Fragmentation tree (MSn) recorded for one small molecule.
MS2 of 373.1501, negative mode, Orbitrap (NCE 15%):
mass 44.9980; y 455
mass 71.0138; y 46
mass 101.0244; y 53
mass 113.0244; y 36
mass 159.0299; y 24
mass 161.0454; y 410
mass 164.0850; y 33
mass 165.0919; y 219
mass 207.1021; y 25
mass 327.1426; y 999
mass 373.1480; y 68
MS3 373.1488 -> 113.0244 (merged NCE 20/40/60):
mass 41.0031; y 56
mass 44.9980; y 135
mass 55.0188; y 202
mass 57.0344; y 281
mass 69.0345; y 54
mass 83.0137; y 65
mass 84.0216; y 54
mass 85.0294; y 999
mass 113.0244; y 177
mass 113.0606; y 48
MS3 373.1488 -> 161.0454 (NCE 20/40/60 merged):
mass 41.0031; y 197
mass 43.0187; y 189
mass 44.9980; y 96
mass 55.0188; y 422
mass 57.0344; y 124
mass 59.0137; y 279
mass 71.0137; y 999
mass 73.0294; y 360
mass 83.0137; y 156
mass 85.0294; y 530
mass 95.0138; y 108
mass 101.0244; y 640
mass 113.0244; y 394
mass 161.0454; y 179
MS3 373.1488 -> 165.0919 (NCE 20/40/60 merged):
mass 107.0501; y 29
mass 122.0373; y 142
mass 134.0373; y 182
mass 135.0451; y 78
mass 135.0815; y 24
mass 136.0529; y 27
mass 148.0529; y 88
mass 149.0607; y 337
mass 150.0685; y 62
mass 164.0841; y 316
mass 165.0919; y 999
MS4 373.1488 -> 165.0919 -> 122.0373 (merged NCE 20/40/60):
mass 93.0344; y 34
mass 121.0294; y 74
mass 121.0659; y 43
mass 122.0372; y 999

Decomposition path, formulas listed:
C17H25O9- -(C12H20O6)-> C5H5O3-
C17H25O9- -(C11H16O4)-> C6H9O5-
C17H25O9- -(C7H12O7)-> C10H13O2- -(C3H7)-> C7H6O2-
- Ionized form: [M+HCOO]-
- What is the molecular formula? C16H24O7
- NP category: Terpenoids / Monoterpenoids
- Molecule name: Zataroside B
- Predicted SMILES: Cc1cc(O)c(C(C)C)cc1OC1OC(CO)C(O)C(O)C1O
- Predominant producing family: Lamiaceae
